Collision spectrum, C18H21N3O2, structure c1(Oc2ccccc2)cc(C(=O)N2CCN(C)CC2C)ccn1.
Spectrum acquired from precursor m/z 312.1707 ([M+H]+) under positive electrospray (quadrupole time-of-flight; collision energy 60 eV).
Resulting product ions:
<peaks>
115.055 -> 100
77.039 -> 32 <C6H5+>
142.066 -> 20 <C10H8N+>
170.061 -> 5 <C11H8NO+>
141.057 -> 4 <C10H7N+>
172.076 -> 4 <C11H10NO+>
98.084 -> 4 <C5H10N2+>
104.050 -> 4
171.067 -> 4 <C11H9NO+>
89.039 -> 3
143.050 -> 3
78.034 -> 3 <C5H4N+>
</peaks>
Ion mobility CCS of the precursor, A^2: 188.4
